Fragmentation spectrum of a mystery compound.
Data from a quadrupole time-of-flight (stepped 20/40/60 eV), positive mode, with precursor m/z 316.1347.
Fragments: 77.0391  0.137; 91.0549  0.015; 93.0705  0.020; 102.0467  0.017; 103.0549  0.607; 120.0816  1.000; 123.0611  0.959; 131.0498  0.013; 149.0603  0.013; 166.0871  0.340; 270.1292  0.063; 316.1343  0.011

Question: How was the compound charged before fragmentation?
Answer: [M+H]+
Question: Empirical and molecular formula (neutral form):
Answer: C18H18FNO3
Question: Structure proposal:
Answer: CC(C(=O)NC(Cc1ccccc1)C(=O)O)c1ccccc1F
